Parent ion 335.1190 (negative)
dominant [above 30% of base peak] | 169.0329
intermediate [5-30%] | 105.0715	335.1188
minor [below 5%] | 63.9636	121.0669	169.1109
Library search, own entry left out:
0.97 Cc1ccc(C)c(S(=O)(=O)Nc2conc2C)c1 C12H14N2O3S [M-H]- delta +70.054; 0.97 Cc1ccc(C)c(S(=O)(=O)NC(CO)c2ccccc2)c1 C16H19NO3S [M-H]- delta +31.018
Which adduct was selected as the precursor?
[M-H]-
Possible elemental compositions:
C11H23ClF2N2O5 (-0.2 ppm), C15H20N4O3S (+2.0 ppm), C12H21F5N2OS (-9.5 ppm); 66 CHNOPSFCl formulas within 10 ppm
Predicted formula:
C15H20N4O3S
Peak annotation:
169.0329 C8H9O2S-, 105.0715 C8H9-, 63.9636 O2S-
Elucidated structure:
Cc1ccc(C)c(S(=O)(=O)Nc2c(C(C)C)n[nH]c2C(N)=O)c1
Instrument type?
Bruker timsTOF Pro 2
Collision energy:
stepped 20/40/60 eV
Collision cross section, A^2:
174.2
